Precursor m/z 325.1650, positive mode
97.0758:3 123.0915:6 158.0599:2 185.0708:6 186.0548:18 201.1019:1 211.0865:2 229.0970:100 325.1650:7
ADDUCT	[M+H]+
FORMULA	C18H20N4O2
FRAGMENTS	229.0970 C13H13N2O2+; 186.0548 C11H8NO2+; 185.0708 C11H9N2O+
SMILES	COc1ccc2nccc(C(=O)NCCn3nc(C)cc3C)c2c1
INSTRUMENT	Orbitrap ID-X
COLLISION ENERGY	NCE 30%
